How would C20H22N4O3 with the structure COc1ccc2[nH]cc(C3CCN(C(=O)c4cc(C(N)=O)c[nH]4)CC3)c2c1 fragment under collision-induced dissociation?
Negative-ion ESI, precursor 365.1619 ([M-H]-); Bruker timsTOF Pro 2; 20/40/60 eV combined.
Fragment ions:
big peaks [> 30 %]: 214.111	365.162 | mid-size peaks [5–30 %]: 157.053	158.062	170.062	229.135 | small peaks [≤ 5 %]: 108.033	131.038	144.046	213.103	350.139
Collision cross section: 194.7
